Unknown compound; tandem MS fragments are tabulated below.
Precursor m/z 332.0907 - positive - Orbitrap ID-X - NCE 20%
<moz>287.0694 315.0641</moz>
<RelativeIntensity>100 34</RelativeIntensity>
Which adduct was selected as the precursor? [M+H]+. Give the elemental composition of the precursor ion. C15H15ClN5O2+. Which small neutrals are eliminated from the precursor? H3N (ammonia) to 315.0641, CH3NO (formamide (or NH3 + CO)) to 287.0694. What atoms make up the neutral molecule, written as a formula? C15H14ClN5O2. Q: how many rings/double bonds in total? 11. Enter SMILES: Cc1nn(CC(N)=O)c(=O)c2nn(-c3ccccc3Cl)c(C)c12.
